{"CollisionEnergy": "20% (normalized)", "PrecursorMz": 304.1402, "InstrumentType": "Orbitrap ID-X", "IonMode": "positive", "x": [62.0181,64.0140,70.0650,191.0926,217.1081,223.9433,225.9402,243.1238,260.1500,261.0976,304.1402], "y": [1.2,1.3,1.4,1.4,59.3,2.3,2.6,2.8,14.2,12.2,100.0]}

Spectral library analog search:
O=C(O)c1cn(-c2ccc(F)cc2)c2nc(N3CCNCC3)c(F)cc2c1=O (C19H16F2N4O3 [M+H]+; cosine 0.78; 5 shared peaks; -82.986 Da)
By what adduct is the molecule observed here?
[M+H]+
Formulas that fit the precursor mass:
C14H17N5O3 (-0.7 ppm), C14H25NO2S2 (+0.8 ppm), C9H20F3N5OS (-3.8 ppm); 15 CHNOPSFCl formulas within 5 ppm
Predicted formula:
C14H17N5O3
Which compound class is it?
Organoheterocyclic compounds > Diazinanes > Piperazines
What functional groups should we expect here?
carboxylic acid, secondary amine, pyridine, piperazine, pyrimidine
Identity:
pipemidic acid
Molecular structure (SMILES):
CCn1cc(C(=O)O)c(=O)c2cnc(N3CCNCC3)nc21
